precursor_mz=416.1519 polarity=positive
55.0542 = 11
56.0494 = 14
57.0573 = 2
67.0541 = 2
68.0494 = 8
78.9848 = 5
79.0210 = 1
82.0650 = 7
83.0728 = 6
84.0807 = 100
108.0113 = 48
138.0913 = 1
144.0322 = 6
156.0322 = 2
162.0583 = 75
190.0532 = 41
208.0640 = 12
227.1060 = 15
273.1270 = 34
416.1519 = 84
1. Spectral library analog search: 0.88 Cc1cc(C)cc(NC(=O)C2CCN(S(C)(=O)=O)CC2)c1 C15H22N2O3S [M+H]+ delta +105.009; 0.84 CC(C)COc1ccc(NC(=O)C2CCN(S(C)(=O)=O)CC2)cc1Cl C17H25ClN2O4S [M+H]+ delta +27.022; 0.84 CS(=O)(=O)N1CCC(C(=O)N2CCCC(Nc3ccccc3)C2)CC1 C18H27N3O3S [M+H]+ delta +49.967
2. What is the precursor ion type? [M+H]+
3. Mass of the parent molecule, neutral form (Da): 415.1445
4. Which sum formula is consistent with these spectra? C17H26ClN5O3S
5. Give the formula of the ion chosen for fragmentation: C17H27ClN5O3S+
6. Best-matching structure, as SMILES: CN(c1ncc(Cl)cn1)C1CCN(C(=O)C2CCN(S(C)(=O)=O)CC2)CC1
7. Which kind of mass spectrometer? Orbitrap ID-X, MSn scans merged into one pseudo-MS2
8. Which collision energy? merged NCE 20/30/40/60
